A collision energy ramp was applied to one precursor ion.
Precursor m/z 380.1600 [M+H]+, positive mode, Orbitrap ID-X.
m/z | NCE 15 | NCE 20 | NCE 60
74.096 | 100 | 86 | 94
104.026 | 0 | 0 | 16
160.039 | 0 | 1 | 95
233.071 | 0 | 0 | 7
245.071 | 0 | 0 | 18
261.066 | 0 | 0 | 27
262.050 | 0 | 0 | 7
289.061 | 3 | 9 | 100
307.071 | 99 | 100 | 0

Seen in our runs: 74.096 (C4H12N+) tops the low-energy scan, 289.061 (C17H9N2O3+) tops the high-energy scan.
Fragments: 307.071 C17H11N2O4+; 289.061 C17H9N2O3+; 261.066 C16H9N2O2+; 245.071 C16H9N2O+; 160.039 C9H6NO2+; 104.026 C7H4O+; 74.096 C4H12N+
Formula: C21H21N3O4
Smiles: CCN(CC)C(=O)c1ccccc1NC(=O)CN1C(=O)c2ccccc2C1=O
Name: 2-{[(1,3-dioxo-1,3-dihydro-2H-isoindol-2-yl)acetyl]amino}-N,N-diethylbenzamide
